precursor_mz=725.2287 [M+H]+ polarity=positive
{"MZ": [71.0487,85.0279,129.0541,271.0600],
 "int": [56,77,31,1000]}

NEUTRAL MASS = 724.2215
FORMULA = C33H40O18
PRECURSOR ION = C33H41O18+
FRAGMENTS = 271.0600 C15H11O5+, 129.0541 C6H9O3+, 85.0279 C4H5O2+, 71.0487 C4H7O+
RDBE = 14
NP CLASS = Shikimates and Phenylpropanoids > Flavonoids
GROUPS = phenol, alcohol, glycoside, benzene ring
SMILES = CC1OC(OCC2OC(Oc3cc(O)c4c(=O)cc(-c5ccc(O)cc5)oc4c3)C(OC3OC(C)C(O)C(O)C3O)C(O)C2O)C(O)C(O)C1O
NAME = Ligustroflavone
INSTRUMENT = Orbitrap ID-X
COLLISION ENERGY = 30% (normalized)
